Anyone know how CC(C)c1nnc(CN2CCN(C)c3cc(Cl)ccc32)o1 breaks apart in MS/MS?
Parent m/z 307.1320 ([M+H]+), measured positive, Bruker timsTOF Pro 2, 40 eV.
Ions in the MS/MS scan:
195.0691 (100, C10H12ClN2+), 167.0377 (55, C8H8ClN2+), 182.0611 (32), 160.1001 (23, C10H12N2+), 180.0454 (12), 145.0763 (8, C9H9N2+), 194.0609 (8), 181.0518 (6), 154.0422 (6, C8H9ClN+)
Collision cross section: 173.1
